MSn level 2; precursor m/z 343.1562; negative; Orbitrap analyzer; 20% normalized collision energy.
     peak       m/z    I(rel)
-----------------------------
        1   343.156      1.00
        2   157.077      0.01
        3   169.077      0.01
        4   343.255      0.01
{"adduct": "[M-H]-", "formula": "C21H20N4O", "smiles": "c1ccc2c(c1)c(C(=O)N1CCCC1c1nc3ccccc3[nH]1)cn2C"}
